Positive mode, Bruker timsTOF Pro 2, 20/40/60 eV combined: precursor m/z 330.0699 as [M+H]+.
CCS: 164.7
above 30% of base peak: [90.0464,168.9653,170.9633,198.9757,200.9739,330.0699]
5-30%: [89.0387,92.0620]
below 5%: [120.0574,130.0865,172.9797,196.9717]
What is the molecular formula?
C14H20BrNO3
Proper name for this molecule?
[(2S,4S)-1-[(4-bromo-2-methoxyphenyl)methyl]-4-methoxypyrrolidin-2-yl]methanol
Which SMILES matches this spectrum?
COc1cc(Br)ccc1CN1CC(OC)CC1CO
